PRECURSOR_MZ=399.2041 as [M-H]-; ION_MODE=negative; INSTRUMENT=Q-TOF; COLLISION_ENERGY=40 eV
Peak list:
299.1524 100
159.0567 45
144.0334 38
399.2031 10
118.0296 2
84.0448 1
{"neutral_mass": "400.2111", "precursor_ion": "C21H27N4O4-", "formula": "C21H28N4O4", "groups": "amide; carbamate; benzene ring; piperidine", "smiles": "Cc1noc(-c2ccc(C(=O)NC3(C)CCN(C(=O)OC(C)(C)C)CC3)cc2)n1"}
